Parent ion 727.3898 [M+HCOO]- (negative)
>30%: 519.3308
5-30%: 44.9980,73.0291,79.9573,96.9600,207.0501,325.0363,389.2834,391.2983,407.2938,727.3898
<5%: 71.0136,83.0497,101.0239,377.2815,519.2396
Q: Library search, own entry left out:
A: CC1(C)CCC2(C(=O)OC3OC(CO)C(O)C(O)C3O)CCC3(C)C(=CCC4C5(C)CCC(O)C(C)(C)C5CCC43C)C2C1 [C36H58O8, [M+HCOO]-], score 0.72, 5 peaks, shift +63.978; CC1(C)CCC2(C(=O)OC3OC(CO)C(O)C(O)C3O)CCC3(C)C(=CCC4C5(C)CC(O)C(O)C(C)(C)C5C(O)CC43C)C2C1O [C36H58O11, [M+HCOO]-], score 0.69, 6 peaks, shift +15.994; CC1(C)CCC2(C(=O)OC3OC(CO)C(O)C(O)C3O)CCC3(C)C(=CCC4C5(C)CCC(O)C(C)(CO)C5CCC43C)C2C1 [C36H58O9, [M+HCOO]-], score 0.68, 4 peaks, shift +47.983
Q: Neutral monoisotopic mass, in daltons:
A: 682.3928
Q: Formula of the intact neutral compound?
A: C36H58O12
Q: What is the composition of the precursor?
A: C37H59O14-
Q: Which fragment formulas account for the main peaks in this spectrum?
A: 519.3308 C30H47O7-, 407.2938 C28H39O2-, 44.9980 CHO2-
Q: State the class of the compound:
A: Triterpenoids
Q: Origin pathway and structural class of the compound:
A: Terpenoids; Triterpenoids; Oleanane triterpenoids
Q: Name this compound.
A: Combreglucoside
Q: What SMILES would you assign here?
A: CC1(C)CCC2(C(=O)OC3OC(CO)C(O)C(O)C3O)CCC3(C)C(=CCC4C5(C)CC(O)C(O)C(C)(CO)C5C(O)CC43C)C2C1O
Q: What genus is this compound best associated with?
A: Combretum
Q: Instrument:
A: Orbitrap ID-X, MSn scans merged into one pseudo-MS2
Q: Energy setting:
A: merged NCE 20/30/40/60
